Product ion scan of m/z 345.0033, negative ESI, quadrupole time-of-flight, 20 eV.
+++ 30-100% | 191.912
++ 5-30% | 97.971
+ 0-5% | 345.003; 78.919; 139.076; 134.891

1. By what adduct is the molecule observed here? [M-H]-
2. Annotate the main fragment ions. 191.912 C4H3BrNOS-
3. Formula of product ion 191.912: C4H3BrNOS-
4. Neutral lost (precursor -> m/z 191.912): C7H11N3O
5. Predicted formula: C11H15BrN4O2S
6. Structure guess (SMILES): CCCCc1nnc(NCc2snc(OC)c2Br)o1
7. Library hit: N-[(4-bromo-3-methoxy-1,2-thiazol-5-yl)methyl]-5-butyl-1,3,4-oxadiazol-2-amine
